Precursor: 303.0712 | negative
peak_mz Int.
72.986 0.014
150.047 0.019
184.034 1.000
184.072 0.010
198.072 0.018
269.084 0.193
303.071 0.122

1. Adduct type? [M-H]-
2. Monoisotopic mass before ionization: 304.0794
3. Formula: C14H13FN4OS
4. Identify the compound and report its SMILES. c1(NC(=O)NNC(=S)Nc2ccc(F)cc2)ccccc1
5. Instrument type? Orbitrap ID-X
6. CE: NCE 15%
